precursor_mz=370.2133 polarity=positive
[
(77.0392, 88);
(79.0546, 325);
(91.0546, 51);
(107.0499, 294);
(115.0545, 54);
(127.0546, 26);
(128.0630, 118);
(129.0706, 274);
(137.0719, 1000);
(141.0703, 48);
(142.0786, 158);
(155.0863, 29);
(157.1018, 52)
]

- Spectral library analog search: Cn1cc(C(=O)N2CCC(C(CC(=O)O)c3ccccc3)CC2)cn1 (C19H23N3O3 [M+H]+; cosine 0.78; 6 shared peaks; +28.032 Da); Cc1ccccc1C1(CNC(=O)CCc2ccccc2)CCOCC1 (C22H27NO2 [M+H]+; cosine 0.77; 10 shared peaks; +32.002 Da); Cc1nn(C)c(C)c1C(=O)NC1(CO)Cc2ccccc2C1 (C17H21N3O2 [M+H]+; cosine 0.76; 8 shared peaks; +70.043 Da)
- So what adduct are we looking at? [M+H]+
- Which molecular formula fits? C21H27N3O3
- Composition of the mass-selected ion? C21H28N3O3+
- Which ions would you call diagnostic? 91.0546 = benzyl/tropylium; 77.0392 = phenyl
- Canonical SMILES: Cc1nn(C)c(C)c1C(=O)N1CCC(C(CC(=O)O)c2ccccc2)CC1
- MS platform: Bruker timsTOF Pro 2
- Collision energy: 60 eV
- CCS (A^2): 194.4
